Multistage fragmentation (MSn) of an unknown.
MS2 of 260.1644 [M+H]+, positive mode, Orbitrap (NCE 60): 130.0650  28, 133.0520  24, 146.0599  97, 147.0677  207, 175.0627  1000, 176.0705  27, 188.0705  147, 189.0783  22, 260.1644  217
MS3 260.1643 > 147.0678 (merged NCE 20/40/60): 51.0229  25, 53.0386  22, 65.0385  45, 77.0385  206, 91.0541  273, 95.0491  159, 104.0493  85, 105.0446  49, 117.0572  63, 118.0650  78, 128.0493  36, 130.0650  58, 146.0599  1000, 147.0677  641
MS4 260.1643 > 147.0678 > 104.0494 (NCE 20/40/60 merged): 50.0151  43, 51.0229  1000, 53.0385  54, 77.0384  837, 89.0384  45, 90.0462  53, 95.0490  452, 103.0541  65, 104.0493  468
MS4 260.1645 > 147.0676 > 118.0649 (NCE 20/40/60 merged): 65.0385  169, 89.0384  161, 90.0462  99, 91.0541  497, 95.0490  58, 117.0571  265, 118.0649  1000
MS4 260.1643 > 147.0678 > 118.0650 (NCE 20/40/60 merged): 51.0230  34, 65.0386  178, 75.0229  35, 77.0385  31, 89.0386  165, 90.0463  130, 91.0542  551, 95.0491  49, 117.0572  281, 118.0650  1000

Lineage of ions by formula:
C16H22NO2+ -(C7H13O)-> C9H9NO+ -(C2H3O)-> C7H6N+
C16H22NO2+ -(C7H13O)-> C9H9NO+ -(CHO)-> C8H8N+
C16H22NO2+ -(C7H13O)-> C9H9NO+ -(CHO)-> C8H8N+
Best-fit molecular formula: C16H21NO2. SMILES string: C(CC)CCCCc1[nH]c2ccccc2c(=O)c1O. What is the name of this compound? 2-HEPTYL-3-HYDROXY-4-QUINOLONE.
